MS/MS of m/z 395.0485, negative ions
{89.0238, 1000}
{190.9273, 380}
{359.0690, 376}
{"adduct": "[M+Cl]-", "formula": "C17H14ClFN4O2", "precursor_ion": "C17H14Cl2FN4O2-", "smiles": "O=C(COc1ccc(F)cc1Cl)NCc1ccc(-n2ccnc2)nc1", "instrument": "Orbitrap ID-X", "collision_energy": "NCE 20%"}
